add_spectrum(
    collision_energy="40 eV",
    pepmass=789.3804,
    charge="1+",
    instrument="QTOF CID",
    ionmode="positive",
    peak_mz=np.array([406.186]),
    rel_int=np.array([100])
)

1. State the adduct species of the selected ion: [2M+Na]+
2. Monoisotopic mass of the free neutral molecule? 383.1957
3. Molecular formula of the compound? C20H25N5O3
4. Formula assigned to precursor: C40H50N10NaO6+
